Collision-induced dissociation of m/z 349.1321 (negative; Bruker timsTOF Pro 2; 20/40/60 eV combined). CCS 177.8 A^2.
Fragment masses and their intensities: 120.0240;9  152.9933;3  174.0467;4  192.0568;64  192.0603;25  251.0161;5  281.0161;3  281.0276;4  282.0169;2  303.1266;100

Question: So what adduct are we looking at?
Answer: [M+HCOO]-
Question: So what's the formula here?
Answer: C15H17FN4O2
Question: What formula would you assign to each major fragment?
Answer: 303.1266 C15H16FN4O2-, 174.0467 C9H5FN3-, 120.0240 C7H3FN-
Question: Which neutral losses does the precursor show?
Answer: CH2O2 (formic acid from the adduct) to 303.1266
Question: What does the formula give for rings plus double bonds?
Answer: 9
Question: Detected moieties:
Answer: amide, aniline nitrogen, nitrile, benzene ring, piperidine, aryl fluoride
Question: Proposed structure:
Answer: N#Cc1cc(NCC(=O)N2CCCC(C(N)=O)C2)ccc1F
